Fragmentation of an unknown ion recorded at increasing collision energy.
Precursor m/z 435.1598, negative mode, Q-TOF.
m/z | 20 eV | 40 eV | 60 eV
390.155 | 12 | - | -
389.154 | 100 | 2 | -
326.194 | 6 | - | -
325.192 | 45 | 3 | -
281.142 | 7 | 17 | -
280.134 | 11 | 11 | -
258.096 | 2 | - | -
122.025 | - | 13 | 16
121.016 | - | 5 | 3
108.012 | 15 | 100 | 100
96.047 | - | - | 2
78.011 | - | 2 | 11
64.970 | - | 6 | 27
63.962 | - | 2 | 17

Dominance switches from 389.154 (C20H25N2O4S-) to 108.012 (C2H6NO2S-) across the collision energy range.
How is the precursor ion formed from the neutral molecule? [M+HCOO]-. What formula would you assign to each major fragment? 389.154 C20H25N2O4S-, 280.134 C18H18NO2-, 122.025 C6H4NO2-, 108.012 C2H6NO2S-, 78.011 C5H2O-, 64.970 HO2S-, 63.962 O2S-. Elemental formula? C20H26N2O4S. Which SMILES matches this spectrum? Cc1cccc(C2(NC(=O)c3cc(S(=O)(=O)N(C)C)oc3C)CCCC2)c1. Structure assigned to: 5-(dimethylsulfamoyl)-2-methyl-N-[1-(3-methylphenyl)cyclopentyl]furan-3-carboxamide.
